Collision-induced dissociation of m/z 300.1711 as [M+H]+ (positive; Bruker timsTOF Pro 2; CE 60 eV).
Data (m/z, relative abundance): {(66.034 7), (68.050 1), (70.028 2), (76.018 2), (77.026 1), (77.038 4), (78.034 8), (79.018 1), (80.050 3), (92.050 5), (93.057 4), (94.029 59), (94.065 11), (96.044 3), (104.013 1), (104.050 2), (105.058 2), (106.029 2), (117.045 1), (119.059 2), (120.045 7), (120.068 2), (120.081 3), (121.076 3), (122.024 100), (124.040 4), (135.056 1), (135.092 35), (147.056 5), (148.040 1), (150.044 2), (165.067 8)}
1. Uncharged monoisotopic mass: 299.1634
2. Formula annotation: C17H21N3O2
3. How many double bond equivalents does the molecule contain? 9
4. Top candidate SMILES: CC(C)Oc1ccc(C(=O)N2CCn3cccc3C2C)cn1
5. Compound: 5-{1-methyl-1H,2H,3H,4H-pyrrolo[1,2-a]pyrazine-2-carbonyl}-2-(propan-2-yloxy)pyridine
